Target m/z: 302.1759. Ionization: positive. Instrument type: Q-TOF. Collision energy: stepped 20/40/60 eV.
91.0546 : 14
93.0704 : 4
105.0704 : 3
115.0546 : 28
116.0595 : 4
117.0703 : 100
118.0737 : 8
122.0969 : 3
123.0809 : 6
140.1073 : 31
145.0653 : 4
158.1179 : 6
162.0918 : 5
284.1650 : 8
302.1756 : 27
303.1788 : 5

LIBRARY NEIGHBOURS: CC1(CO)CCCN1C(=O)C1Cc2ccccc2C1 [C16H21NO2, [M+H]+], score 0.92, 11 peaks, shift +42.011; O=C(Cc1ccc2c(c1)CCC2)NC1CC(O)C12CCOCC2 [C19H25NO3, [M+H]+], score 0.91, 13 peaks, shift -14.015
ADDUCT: [M+H]+
CANDIDATE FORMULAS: C13H26F3NOS (-0.3 ppm), C18H23NO3 (+2.8 ppm), C16H20FN5 (-5.5 ppm), C13H23F4NO2 (+7.1 ppm); 17 CHNOPSFCl formulas within 10 ppm
FORMULA: C18H23NO3
FRAGMENTS: 140.1073 C8H14NO+; 117.0703 C9H9+; 115.0546 C9H7+
RDBE: 8
SMILES: O=C(NC1CC(O)C12CCOCC2)C1Cc2ccccc2C1
